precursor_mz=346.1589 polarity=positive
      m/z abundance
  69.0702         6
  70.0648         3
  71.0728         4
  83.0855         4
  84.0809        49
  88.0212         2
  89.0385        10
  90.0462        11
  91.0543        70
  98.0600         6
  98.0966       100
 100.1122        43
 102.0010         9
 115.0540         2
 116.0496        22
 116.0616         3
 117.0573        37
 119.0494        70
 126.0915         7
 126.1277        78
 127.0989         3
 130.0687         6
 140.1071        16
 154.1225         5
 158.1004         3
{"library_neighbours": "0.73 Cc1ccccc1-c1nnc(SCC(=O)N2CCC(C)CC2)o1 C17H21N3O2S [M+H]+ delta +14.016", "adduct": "[M+H]+", "candidate_formulas": "C10H25ClFN7OS (+0.7 ppm), C18H23N3O2S (+1.5 ppm), C10H28ClN7S2 (-5.8 ppm); 58 CHNOPSFCl formulas within 10 ppm", "formula": "C18H23N3O2S", "fragments": "140.1071 C8H14NO+; 126.1277 C8H16N+; 119.0494 C8H7O+; 100.1122 C6H14N+; 98.0966 C6H12N+; 91.0543 C7H7+; 90.0462 C7H6+; 84.0809 C5H10N+", "diagnostic_ions": "84.0809 = tetrahydropyridinium (piperidine type)", "groups": "amide; thioether; benzene ring; piperidine", "smiles": "Cc1ccccc1-c1nnc(SC(C)C(=O)N2CCC(C)CC2)o1", "instrument": "Bruker timsTOF Pro 2", "collision_energy": "60 eV", "ccs": "187.1"}
